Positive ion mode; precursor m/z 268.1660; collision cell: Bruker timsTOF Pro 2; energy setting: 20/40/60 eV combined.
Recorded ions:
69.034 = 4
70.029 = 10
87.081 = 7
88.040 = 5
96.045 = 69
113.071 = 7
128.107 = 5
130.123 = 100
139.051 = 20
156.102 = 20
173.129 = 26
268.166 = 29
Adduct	[M+H]+
Precursor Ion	C13H22N3O3+
Fragments	173.129 C8H17N2O2+, 156.102 C8H14NO2+, 139.051 C6H7N2O2+, 130.123 C7H16NO+, 113.071 C5H9N2O+, 96.045 C5H6NO+, 87.081 C5H11O+, 70.029 C3H4NO+
Formula	C13H21N3O3
Rdbe	5
Smiles	CCC1(C)CN(C(=O)NCc2ncoc2C)CCO1
